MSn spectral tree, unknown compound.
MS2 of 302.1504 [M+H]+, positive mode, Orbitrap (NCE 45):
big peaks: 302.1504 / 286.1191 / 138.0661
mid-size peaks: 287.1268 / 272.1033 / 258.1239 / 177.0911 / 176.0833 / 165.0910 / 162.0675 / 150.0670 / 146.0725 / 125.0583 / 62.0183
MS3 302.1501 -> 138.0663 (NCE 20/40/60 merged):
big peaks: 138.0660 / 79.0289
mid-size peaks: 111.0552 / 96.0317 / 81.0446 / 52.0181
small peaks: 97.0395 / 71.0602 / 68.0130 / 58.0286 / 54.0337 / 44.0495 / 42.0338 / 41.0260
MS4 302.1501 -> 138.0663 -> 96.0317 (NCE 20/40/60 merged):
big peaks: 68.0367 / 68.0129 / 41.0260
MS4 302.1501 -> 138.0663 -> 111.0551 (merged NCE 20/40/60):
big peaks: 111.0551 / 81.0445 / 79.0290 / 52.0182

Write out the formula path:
C16H20N3O3+ -(C10H12O2)-> C6H8N3O+ -(C2H4N)-> C4H4N2O+
C16H20N3O3+ -(C10H12O2)-> C6H8N3O+ -(CHN)-> C5H7N2O+
1. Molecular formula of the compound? C16H19N3O3
2. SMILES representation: COc1cc(N2CCc3cc(OC)c(OC)cc3C2)ncn1
